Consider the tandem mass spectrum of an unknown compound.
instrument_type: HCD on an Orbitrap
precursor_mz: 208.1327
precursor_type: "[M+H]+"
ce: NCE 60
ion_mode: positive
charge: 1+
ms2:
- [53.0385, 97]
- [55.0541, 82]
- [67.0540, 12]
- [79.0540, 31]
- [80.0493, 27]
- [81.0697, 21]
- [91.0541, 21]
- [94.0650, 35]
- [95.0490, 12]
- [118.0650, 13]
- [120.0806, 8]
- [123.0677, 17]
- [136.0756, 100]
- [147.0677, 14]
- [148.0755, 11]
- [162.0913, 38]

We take [M+H]+, so the intact neutral weighs 208.1327 - 1.0073 = 207.1254 Da.
5 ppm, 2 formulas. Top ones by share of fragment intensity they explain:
C7H18ClN5 +1.7 ppm, 22%
C12H17NO2 -2.4 ppm, 100%
Under C12H17NO2, m/z 118.0650 reads as C8H8N+; under C7H18ClN5 it has no valid formula.
Final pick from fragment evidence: C12H17NO2, at -2.4 ppm, RDBE 5.
The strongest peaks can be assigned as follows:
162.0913 C10H12NO+, loss of C2H6O
136.0756 C8H10NO+, loss of C4H8O
94.0650 C6H8N+, loss of C6H10O2
81.0697 C6H9+, loss of C6H9NO2
80.0493 C5H6N+, loss of C7H12O2
55.0541 C4H7+, loss of C8H11NO2
53.0385 C4H5+, loss of C8H13NO2
Possible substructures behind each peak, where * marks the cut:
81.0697 *C1CCCCC1
Everything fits Ciclopirox, C12H17NO2, SMILES Cc1cc(C2CCCCC2)n(O)c(=O)c1.
What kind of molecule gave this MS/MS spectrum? Pyridines and derivatives / Hydropyridines
